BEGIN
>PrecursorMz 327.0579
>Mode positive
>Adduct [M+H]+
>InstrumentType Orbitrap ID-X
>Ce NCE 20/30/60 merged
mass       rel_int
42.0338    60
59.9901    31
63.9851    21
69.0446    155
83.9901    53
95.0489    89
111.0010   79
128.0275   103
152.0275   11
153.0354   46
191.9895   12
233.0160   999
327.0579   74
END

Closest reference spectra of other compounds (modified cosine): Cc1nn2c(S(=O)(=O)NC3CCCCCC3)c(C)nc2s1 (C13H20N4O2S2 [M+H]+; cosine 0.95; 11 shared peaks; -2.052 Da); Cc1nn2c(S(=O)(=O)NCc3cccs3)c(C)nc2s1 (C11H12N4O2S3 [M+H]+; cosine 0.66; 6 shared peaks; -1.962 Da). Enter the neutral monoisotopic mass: 326.0507. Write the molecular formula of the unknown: C12H14N4O3S2.
